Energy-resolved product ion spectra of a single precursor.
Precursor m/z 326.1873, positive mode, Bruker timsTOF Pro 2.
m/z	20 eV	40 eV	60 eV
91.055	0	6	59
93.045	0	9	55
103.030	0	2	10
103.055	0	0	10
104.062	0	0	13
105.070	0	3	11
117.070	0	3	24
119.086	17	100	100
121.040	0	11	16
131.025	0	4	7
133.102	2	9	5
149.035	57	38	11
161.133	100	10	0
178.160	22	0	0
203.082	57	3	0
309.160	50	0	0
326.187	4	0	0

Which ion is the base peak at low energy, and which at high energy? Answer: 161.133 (C12H17+) and 119.086 (C9H11+), respectively.
adduct: [M+H]+
fragments: 309.160 C19H21N2O2+, 203.082 C11H11N2O2+, 178.160 C12H20N+, 161.133 C12H17+, 149.035 C7H5N2O2+, 121.040 C6H5N2O+, 119.086 C9H11+, 117.070 C9H9+
formula: C19H23N3O2
smiles: CCc1ccc(C(C)(C)CNC(=O)c2cccnc2C(N)=O)cc1
name: N3-[2-(4-ethylphenyl)-2-methylpropyl]pyridine-2,3-dicarboxamide
